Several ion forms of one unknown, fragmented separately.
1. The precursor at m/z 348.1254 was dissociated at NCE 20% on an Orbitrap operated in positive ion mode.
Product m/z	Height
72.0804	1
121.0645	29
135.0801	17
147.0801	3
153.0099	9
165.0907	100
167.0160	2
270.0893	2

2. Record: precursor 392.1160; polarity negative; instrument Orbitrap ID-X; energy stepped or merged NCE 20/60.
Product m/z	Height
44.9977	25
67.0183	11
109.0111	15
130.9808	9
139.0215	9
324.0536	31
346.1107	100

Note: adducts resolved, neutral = 347.1181 from 348.1254 as [M+H]+, 347.1178 from 392.1160 as [M+HCOO]-.
{"formula": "C18H21NO4S", "fragments": "from the [M+HCOO]- precursor, 346.1107 C18H20NO4S-, 139.0215 C7H7OS-, 109.0111 C6H5S-", "smiles": "COc1ccc(C(CCO)NC(=O)c2cc3c(s2)CCOC3)cc1"}
